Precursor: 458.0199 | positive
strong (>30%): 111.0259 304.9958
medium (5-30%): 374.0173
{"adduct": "[M+H]+", "neutral_mass": "457.0129", "formula": "C17H20BrN3O3S2", "fragments": "374.0173 C13H17BrN3O3S+; 304.9958 C10H14BrN2O2S+; 111.0259 C6H7S+", "smiles": "CC(NC(=O)N1CCN(S(=O)(=O)c2cccc(Br)c2)CC1)c1cccs1", "instrument": "Orbitrap ID-X", "collision_energy": "20% (normalized)"}
